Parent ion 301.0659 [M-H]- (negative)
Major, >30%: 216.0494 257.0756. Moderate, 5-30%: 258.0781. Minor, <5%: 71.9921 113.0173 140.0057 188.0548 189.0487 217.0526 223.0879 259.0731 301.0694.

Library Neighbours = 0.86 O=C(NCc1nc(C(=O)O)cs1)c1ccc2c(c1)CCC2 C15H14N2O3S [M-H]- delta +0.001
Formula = C15H14N2O3S
Fragments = 257.0756 C14H13N2OS-; 140.0057 C5H4N2OS-
Smiles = O=C(O)c1csc(CNC(=O)C2(c3ccccc3)CC2)n1
Instrument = Bruker timsTOF Pro 2
Collision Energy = 20 eV
Ccs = 172.8
